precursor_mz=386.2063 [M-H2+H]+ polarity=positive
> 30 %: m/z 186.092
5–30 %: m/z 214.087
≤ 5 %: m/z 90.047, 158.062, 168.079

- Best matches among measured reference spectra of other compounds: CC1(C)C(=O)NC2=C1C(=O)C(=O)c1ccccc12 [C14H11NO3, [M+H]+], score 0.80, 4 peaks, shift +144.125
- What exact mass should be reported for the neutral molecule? 387.2158
- Elemental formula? C21H29N3O4
- Identify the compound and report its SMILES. CNC(=O)C1(COC)CCCN1C(=O)C(C(C)C)N1Cc2ccccc2C1=O
- MS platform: Bruker timsTOF Pro 2
- CE: 40 eV
- CCS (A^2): 188.4
